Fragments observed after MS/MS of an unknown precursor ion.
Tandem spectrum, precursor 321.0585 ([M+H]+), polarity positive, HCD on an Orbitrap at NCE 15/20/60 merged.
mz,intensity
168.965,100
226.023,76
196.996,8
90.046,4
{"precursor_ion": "C15H18BrN2O+", "formula": "C15H17BrN2O", "groups": "secondary amine; benzene ring; pyridine; aryl bromide", "smiles": "CC(CNCc1ccc(Br)cc1)Oc1ccccn1"}
